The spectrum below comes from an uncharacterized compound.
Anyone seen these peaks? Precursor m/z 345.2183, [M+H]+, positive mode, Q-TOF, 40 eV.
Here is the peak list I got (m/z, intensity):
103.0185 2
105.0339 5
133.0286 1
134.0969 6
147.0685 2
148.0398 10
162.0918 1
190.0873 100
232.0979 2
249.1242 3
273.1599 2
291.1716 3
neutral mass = 344.2100
precursor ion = C20H29N2O3+
fragments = 190.0873 C11H12NO2+, 148.0398 C8H6NO2+, 134.0969 C9H12N+
diagnostic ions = 105.0339 = benzoyl
formula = C20H28N2O3
smiles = C1CC(OCC2CC2)CCN1C(=O)c1ccc(C(=O)NC(C)C)cc1
